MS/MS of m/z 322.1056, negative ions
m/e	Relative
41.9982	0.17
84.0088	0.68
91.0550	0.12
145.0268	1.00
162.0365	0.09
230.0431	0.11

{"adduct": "[M-H]-", "formula": "C17H16F3NO2", "fragments": "230.0431 C10H7F3NO2-; 162.0365 C9H5FNO-; 145.0268 C7H4F3-; 91.0550 C7H7-; 84.0088 C3H2NO2-; 41.9982 CNO-", "neutral_losses": "C7H8 (toluene) to 230.0431", "groups": "amide; alcohol; benzene ring; trifluoromethyl", "smiles": "O=C(NCC(O)Cc1ccccc1)c1cccc(C(F)(F)F)c1", "instrument": "Orbitrap ID-X", "collision_energy": "NCE 60"}
